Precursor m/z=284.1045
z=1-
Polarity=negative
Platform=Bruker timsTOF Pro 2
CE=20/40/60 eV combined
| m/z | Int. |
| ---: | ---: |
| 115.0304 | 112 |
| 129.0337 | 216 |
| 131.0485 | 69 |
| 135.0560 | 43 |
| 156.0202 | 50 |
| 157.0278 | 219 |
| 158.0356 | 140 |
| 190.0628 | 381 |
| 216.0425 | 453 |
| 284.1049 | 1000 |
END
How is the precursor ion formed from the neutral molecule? [M-H]-
Which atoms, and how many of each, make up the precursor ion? C15H14N3O3-
Annotation, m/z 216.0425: C10H6N3O3-
Suggest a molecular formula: C15H15N3O3
Annotated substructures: ester; amide; methoxy; benzene ring; imidazole
Resolved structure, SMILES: COC(=O)c1cccc2[nH]c(NC(=O)C3=CCCC3)nc12
Which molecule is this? methyl 2-(cyclopent-1-ene-1-amido)-1H-1,3-benzodiazole-4-carboxylate
